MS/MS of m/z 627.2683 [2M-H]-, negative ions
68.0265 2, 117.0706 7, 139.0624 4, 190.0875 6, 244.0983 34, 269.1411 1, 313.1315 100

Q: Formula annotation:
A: C16H18N4O3
Q: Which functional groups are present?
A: carboxylic acid; amide; benzene ring; pyrrolidine
Q: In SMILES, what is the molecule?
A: O=C(O)C1CN(C(=O)CCn2ccnn2)CC1c1ccccc1
Q: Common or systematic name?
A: rac-(3R,4S)-4-phenyl-1-[3-(1H-1,2,3-triazol-1-yl)propanoyl]pyrrolidine-3-carboxylic acid
Q: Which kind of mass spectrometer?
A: Bruker timsTOF Pro 2
Q: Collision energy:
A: 20/40/60 eV combined
Q: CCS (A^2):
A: 248.1
